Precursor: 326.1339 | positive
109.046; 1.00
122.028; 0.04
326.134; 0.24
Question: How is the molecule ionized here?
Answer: [M+H]+
Question: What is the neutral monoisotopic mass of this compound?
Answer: 325.1260
Question: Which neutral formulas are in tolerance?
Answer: C15H20FN3O2S (+1.8 ppm), C11H20FN3O7 (-5.9 ppm), C7H19ClF3N7O2 (+7.8 ppm), C15H17F2N3O3 (+8.7 ppm); 44 CHNOPSFCl formulas within 10 ppm
Question: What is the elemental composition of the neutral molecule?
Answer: C15H20FN3O2S
Question: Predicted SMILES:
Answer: CCN(C)S(=O)(=O)c1c(C)nn(Cc2ccc(F)cc2)c1C
Question: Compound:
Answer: N-ethyl-1-[(4-fluorophenyl)methyl]-N,3,5-trimethyl-1H-pyrazole-4-sulfonamide
Question: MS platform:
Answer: Bruker timsTOF Pro 2
Question: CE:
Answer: 20 eV
Question: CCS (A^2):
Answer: 174.0
